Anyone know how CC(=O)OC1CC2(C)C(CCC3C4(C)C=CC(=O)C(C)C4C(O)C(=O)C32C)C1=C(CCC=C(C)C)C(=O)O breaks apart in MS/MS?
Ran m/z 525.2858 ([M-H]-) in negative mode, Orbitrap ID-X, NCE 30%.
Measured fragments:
mz_array: [59.0135, 421.2725, 121.0658, 465.2633, 203.0712, 406.2508]
intensity_array: [100, 77, 67, 65, 39, 39]
ann: ["C2H3O2-", "C28H37O3-", "C8H9O-", "C29H37O5-", "C12H11O3-", "C27H34O3-"]
